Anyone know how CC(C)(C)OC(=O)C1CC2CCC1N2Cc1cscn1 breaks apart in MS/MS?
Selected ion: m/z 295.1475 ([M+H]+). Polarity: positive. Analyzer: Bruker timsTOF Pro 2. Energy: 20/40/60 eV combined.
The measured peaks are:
239.0855 100
98.0063 39
221.0750 10
70.9958 6
81.0706 4
295.1478 4
124.0763 2
Ion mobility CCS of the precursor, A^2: 169.9
